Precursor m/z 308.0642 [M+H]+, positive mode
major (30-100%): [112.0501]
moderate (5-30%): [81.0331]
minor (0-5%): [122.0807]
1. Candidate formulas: C9H14N3O7P (0.0 ppm), C12H19ClNO2PS (+2.1 ppm), C17H10FN3S (-3.3 ppm), C11H15ClFN3O2S (+3.8 ppm); 32 CHNOPSFCl formulas within 5 ppm
2. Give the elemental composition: C9H14N3O7P
3. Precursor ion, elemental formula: C9H15N3O7P+
4. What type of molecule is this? Nucleosides, nucleotides, and analogues > Pyrimidine nucleotides
5. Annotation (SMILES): Nc1ccn(C2CC(O)C(COP(=O)(O)O)O2)c(=O)n1
6. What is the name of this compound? [(2R,3S,5R)-3-hydroxy-5-(2-hydroxy-4-iminopyrimidin-1-yl)oxolan-2-yl]methyl dihydrogen phosphate
7. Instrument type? Orbitrap ID-X
8. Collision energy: 20% (normalized)
